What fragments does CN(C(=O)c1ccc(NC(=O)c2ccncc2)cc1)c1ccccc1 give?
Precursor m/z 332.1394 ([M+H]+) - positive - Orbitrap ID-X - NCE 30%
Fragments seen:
106.065:22 108.081:42 121.028:131 133.088:28 134.060:164 225.066:999 332.139:221
